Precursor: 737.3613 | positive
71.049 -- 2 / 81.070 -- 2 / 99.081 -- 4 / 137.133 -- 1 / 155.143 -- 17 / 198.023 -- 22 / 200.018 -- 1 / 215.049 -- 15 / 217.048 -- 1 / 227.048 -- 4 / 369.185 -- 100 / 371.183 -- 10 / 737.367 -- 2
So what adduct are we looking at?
[2M+H]+
Chemical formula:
C18H28N2O4S
In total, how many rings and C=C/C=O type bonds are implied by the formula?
6
Name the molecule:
N-[(2-tert-butyloxan-3-yl)methyl]-4-methyl-3-sulfamoylbenzamide
Identify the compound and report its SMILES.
CC(C)(C)C1OCCCC1CNC(=O)c1ccc(C)c(S(N)(=O)=O)c1
Instrument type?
Bruker timsTOF Pro 2
CE:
stepped 20/40/60 eV
Collision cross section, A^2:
270.1
